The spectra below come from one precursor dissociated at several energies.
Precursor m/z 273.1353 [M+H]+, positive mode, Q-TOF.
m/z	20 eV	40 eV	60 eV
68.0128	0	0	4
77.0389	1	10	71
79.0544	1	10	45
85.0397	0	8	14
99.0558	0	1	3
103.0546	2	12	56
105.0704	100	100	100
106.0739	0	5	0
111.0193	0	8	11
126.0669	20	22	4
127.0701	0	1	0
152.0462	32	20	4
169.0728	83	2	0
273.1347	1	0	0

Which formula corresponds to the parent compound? C14H16N4O2
Common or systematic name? 3-(6-methoxypyrimidin-4-yl)-1-[(1R)-1-phenylethyl]urea
Annotated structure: COc1cc(NC(=O)NC(C)c2ccccc2)ncn1
